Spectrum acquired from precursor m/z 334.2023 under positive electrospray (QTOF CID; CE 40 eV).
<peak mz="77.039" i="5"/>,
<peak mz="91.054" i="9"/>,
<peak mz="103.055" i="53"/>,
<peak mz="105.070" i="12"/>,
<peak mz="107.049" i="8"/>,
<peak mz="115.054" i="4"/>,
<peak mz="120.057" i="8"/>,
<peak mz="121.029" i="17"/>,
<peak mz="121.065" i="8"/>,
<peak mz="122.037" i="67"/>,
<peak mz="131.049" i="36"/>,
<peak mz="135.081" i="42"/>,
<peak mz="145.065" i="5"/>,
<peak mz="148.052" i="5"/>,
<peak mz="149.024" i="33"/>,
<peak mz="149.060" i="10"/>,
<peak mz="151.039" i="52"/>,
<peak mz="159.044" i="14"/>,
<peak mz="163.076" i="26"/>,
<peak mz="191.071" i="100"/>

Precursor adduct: [M+H]+
Identify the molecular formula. C19H27NO4
Proposed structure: C=CCOc1ccc(C(=O)N2CCCC(COC)CC2)cc1OC
Molecule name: 1-[3-methoxy-4-(prop-2-en-1-yloxy)benzoyl]-4-(methoxymethyl)azepane
